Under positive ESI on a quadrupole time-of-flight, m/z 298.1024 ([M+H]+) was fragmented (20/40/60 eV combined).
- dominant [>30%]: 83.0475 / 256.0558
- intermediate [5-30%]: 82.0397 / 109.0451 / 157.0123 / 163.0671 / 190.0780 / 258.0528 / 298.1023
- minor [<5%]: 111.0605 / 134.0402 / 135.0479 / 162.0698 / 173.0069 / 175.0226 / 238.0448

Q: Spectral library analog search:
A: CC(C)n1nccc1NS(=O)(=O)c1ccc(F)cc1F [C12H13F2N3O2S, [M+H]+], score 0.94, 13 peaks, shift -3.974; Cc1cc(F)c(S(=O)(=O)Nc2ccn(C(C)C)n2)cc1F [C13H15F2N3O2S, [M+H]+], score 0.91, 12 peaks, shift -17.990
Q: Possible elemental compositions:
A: C13H13F6N (-0.3 ppm), C21H12FN (-0.9 ppm), C13H16FN3O2S (+1.3 ppm), C16H15N3OS (+5.2 ppm), C6H16F4N5O2P (-8.9 ppm); 34 CHNOPSFCl formulas within 10 ppm
Q: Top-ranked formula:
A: C13H16FN3O2S
Q: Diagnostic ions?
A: 109.0451 = fluorobenzyl
Q: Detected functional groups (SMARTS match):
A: sulfonamide, benzene ring, pyrazole, aryl fluoride
Q: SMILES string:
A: Cc1ccc(F)c(S(=O)(=O)Nc2ccnn2C(C)C)c1
Q: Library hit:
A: 2-fluoro-5-methyl-N-[1-(propan-2-yl)-1H-pyrazol-5-yl]benzene-1-sulfonamide
